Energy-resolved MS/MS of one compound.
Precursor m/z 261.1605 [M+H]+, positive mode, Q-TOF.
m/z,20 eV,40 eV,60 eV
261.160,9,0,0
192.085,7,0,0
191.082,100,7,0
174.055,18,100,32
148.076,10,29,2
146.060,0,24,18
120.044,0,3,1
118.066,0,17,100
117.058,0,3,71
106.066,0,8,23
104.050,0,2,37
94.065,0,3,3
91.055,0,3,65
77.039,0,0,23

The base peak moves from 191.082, C10H11N2O2+, at the lowest energy to 118.066, C8H8N+, at the highest.
Key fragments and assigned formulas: 191.082 C10H11N2O2+, 174.055 C10H8NO2+, 148.076 C9H10NO+, 146.060 C9H8NO+, 118.066 C8H8N+, 117.058 C8H7N+, 106.066 C7H8N+, 104.050 C7H6N+
What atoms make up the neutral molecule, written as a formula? C15H20N2O2
Best-matching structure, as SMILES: CCC(C)(C)NC(=O)c1ccc2c(c1)CCC(=O)N2
